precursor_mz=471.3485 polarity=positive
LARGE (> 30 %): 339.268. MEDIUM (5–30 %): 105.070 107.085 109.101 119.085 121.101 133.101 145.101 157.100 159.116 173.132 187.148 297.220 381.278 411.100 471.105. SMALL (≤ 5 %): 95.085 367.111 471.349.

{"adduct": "[M+H-H2O]+", "formula": "C30H48O5", "precursor_ion": "C30H47O4+", "fragments": "339.268 C24H35O+, 187.148 C14H19+, 145.101 C11H13+", "class": "Prenol lipids / Triterpenoids", "smiles": "CC1CC(C(O)C(C)(C)O)OC2CC3(C)C(=C12)CC(O)C1C2(C)CCC(=O)C(C)(C)C2CCC13C", "name": "alisol F", "instrument": "Orbitrap ID-X", "collision_energy": "merged NCE 15/20/60"}
